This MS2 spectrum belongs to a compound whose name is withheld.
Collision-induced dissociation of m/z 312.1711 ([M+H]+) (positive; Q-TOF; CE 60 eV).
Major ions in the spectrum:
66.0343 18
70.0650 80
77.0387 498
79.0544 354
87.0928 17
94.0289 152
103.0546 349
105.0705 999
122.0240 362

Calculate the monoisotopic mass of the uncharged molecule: 311.1634. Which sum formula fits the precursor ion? C18H22N3O2+. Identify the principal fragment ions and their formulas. 122.0240 C6H4NO2+; 105.0705 C8H9+; 77.0387 C6H5+. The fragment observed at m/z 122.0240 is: C6H4NO2+. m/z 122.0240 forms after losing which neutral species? C12H18N2. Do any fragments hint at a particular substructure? 77.0387 = phenyl; 70.0650 = pyrrolinium (proline/pyrrolidine immonium). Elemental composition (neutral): C18H21N3O2. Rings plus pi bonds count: 10. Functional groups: amide, phenol, tertiary amine, benzene ring, pyridine, pyrrolidine. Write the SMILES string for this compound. CC(c1ccccc1)N1CCC(NC(=O)c2ccc(O)nc2)C1. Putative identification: 6-hydroxy-N-[1-(1-phenylethyl)pyrrolidin-3-yl]pyridine-3-carboxamide.
